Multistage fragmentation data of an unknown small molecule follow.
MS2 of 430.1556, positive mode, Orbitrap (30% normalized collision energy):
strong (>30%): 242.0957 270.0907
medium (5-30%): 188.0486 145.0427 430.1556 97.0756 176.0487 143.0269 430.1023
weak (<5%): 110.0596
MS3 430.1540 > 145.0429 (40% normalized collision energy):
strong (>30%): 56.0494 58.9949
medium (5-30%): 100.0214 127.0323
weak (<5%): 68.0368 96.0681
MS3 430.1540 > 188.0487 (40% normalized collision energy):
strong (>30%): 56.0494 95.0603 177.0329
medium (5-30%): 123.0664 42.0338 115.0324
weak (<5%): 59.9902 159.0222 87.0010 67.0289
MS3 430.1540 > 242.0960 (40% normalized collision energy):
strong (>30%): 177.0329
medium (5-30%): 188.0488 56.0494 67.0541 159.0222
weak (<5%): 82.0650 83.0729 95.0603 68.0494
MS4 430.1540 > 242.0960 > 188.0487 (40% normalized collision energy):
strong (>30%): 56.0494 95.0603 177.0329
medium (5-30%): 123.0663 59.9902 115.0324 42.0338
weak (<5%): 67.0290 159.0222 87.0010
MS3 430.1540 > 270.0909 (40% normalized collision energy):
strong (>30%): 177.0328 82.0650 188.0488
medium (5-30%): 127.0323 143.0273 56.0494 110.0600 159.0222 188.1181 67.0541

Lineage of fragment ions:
C20H24N5O4S+ -(C15H15N3O3)-> C5H9N2OS+
C20H24N5O4S+ -(C14H14N2O2)-> C6H10N3O2S+
C20H24N5O4S+ -(C10H8N2O2)-> C10H16N3O2S+ -(C4H6)-> C6H10N3O2S+
C20H24N5O4S+ -(C9H8N2O)-> C11H16N3O3S+
ADDUCT	[M+H]+
FORMULA	C20H23N5O4S
NAME	1-[(1-ETHYL-1H-IMIDAZOL-4-YL)SULFONYL]-N-[3-(1,2-OXAZOL-5-YL)PHENYL]PIPERIDINE-4-CARBOXAMIDE
SMILES	CCn1cnc(S(=O)(=O)N2CCC(C(=O)Nc3cccc(-c4ccno4)c3)CC2)c1
